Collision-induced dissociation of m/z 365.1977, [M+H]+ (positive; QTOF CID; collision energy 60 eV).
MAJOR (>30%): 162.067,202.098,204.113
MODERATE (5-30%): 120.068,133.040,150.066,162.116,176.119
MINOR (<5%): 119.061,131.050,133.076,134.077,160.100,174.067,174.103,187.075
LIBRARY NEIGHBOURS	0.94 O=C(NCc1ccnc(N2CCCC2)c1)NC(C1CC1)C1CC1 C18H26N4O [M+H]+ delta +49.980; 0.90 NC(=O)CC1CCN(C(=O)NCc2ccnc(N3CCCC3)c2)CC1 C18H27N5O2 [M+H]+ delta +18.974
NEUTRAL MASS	364.1899
FORMULA	C21H24N4O2
PRECURSOR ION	C21H25N4O2+
FRAGMENTS	204.113 C11H14N3O+, 202.098 C11H12N3O+, 176.119 C10H14N3+, 162.067 C8H8N3O+, 133.040 C7H5N2O+
GROUPS	urea; benzene ring; pyridine; pyrrolidine; furan
SMILES	CN(Cc1cc2ccccc2o1)C(=O)NCc1ccnc(N2CCCC2)c1
